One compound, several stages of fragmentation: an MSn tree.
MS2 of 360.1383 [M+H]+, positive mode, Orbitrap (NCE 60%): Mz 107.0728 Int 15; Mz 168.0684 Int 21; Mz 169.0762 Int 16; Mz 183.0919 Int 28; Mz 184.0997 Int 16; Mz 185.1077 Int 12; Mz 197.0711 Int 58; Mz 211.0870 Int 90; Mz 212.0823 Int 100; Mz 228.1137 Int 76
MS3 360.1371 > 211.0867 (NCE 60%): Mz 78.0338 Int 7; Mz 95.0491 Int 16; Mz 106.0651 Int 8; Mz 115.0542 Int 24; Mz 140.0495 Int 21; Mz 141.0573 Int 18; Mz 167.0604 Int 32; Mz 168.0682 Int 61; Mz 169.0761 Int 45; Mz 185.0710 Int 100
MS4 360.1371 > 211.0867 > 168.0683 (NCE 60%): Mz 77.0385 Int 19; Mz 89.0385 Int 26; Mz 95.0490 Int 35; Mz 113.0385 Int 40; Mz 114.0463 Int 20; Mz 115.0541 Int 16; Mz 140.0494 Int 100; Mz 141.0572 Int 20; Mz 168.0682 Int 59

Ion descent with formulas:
C18H22N3O3S+ -(C5H11NO2S)-> C13H11N2O+ -(C2H3O)-> C11H8N2+
Formula: C18H21N3O3S
Smiles: CN(c1ccccc1)c1ccc(C(=O)NC2CCS(=O)(=O)CC2)cn1
